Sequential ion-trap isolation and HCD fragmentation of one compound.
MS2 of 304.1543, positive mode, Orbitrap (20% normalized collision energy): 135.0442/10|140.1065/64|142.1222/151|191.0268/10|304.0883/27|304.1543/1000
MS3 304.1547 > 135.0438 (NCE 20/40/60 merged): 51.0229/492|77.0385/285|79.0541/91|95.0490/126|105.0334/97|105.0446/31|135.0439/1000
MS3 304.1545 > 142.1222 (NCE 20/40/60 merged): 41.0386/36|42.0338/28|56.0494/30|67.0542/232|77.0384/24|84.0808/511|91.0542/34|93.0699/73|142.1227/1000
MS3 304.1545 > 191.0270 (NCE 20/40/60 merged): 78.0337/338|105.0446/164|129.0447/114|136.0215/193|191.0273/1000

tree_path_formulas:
C17H22NO4+ -(C9H15NO2)-> C8H7O2+
C17H22NO4+ -(C9H6O3)-> C8H16NO+
{"adduct": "[M+H]+", "formula": "C17H21NO4", "smiles": "COC1CC2CCC(C1)N2C(=O)Cc1ccc2c(c1)OCO2"}
